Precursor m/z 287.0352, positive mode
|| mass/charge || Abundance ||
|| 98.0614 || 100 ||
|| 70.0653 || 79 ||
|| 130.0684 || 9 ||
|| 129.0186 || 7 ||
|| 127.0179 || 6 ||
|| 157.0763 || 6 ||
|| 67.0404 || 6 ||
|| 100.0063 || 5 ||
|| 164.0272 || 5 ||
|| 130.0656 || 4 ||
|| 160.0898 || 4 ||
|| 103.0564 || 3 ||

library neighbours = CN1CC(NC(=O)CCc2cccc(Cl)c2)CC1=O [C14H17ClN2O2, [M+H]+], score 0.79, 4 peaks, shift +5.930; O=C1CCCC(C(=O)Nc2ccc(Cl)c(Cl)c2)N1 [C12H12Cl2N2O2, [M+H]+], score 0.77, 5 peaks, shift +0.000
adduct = [M+H]+
formula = C12H12Cl2N2O2
precursor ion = C12H13Cl2N2O2+
fragments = 164.0272 C9H7ClN+, 98.0614 C5H8NO+, 70.0653 C4H8N+, 67.0404 C4H5N+
rdbe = 7
smiles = O=C1CCCC(C(=O)Nc2cc(Cl)cc(Cl)c2)N1
instrument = Bruker timsTOF Pro 2
collision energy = 60 eV
ccs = 172.1
